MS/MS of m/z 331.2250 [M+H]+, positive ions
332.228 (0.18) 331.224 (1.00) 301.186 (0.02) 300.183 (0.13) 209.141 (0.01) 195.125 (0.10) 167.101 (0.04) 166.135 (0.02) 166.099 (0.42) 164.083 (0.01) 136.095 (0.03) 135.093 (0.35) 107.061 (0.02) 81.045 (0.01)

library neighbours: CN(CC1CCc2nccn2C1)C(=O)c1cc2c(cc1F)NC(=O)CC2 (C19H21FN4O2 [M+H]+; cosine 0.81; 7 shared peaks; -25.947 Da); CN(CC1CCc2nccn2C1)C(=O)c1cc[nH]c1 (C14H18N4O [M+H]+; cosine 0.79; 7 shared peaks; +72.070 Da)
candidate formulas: C14H27FN6O2 (-0.7 ppm), C17H26N6O (+2.8 ppm), C18H31FO4 (-8.8 ppm); 17 CHNOPSFCl formulas within 10 ppm
formula: C17H26N6O
smiles: Cc1n[nH]c(C2CCOC2CN(C)Cc2ccnn2CC2CC2)n1
instrument: Bruker timsTOF Pro 2
collision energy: 20 eV
ccs: 175.1
